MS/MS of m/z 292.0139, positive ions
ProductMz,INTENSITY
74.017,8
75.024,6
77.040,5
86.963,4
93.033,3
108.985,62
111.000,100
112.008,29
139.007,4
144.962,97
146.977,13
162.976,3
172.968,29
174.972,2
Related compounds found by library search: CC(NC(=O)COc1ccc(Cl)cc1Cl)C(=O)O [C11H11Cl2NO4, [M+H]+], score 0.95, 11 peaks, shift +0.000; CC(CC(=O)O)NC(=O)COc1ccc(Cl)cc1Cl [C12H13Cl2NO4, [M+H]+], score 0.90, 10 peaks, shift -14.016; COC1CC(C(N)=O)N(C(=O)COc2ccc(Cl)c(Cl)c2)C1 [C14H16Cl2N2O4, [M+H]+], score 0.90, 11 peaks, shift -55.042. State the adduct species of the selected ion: [M+H]+. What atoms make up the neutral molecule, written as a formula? C11H11Cl2NO4. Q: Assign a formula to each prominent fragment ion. 146.977 C6H5Cl2+; 144.962 C6H3Cl2+; 112.008 C6H5Cl+; 111.000 C6H4Cl+; 108.985 C6H2Cl+. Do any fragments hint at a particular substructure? 77.040 = phenyl. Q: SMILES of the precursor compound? C(CNC(=O)COc1ccc(Cl)cc1Cl)C(=O)O. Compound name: 3-[2-(2,4-dichlorophenoxy)acetamido]propanoic acid. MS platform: Bruker timsTOF Pro 2. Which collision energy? 60 eV. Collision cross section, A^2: 163.1.
